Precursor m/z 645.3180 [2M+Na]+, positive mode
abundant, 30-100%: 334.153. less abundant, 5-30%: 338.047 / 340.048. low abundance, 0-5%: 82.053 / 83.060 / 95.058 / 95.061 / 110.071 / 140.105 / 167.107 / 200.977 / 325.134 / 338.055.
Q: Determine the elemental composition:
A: C18H21N3O2
Q: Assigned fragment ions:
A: 334.153 C18H21N3NaO2+, 110.071 C5H8N3+
Q: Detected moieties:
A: amide, benzene ring
Q: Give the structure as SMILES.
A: CC1(c2ccccc2)CCCN(C(=O)c2ccc(=O)[nH]n2)CC1
Q: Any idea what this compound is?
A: 6-(4-methyl-4-phenylazepane-1-carbonyl)-2,3-dihydropyridazin-3-one
Q: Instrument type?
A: Bruker timsTOF Pro 2
Q: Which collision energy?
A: stepped 20/40/60 eV
Q: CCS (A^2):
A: 244.4
